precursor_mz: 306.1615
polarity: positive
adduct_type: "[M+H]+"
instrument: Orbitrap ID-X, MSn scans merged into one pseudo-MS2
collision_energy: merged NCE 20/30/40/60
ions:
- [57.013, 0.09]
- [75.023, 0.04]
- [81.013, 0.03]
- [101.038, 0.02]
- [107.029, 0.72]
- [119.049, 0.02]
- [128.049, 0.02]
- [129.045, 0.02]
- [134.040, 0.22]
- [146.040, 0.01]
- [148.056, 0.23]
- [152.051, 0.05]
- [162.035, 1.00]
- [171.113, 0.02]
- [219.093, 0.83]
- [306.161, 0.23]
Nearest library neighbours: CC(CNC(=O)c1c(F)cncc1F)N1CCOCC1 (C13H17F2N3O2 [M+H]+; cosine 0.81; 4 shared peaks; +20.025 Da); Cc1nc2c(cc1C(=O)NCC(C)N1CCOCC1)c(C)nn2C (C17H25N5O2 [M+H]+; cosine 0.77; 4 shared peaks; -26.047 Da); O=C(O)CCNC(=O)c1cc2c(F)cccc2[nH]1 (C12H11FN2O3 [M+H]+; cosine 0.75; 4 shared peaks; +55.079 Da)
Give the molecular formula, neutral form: C16H20FN3O2
Which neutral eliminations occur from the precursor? C4H9NO (morpholine) to 219.093
Identify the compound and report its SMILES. c12cc(F)ccc1[nH]c(C(=O)NCCCN1CCOCC1)c2
